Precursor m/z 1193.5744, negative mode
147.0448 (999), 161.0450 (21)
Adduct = [M+HCOO]-
Formula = C59H88O22
Fragments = 147.0448 C9H7O2-
Groups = ester; alcohol; methoxy; glycoside; benzene ring; steroid-type tetracycle
Smiles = COC1CC(OC2CCC3(C)C(=CCC4C3C(OC(C)=O)C(OC(=O)C=Cc3ccccc3)C3(C)C(C(C)O)CCC43O)C2)OC(C)C1OC1CC(OC)C(OC2OC(C)C(OC3OC(CO)C(O)C(O)C3O)C(OC)C2O)C(C)O1
Instrument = Orbitrap ID-X
Collision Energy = stepped or merged NCE 15/20/60
